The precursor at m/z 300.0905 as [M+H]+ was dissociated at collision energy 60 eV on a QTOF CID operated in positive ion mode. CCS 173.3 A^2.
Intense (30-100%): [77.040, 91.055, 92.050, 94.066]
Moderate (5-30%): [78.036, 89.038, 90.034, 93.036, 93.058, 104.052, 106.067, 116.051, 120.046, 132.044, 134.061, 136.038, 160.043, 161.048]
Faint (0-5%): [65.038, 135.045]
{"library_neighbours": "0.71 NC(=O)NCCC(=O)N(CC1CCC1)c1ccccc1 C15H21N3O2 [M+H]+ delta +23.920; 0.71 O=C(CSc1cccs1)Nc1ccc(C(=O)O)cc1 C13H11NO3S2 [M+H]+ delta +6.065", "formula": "C13H17NO5S", "fragments": "120.046 C7H6NO+; 106.067 C7H8N+; 94.066 C6H8N+; 92.050 C6H6N+; 77.040 C6H5+", "rdbe": "6", "smiles": "CC(C)(C)S(=O)(=O)CC(=O)Nc1cccc(C(=O)O)c1"}
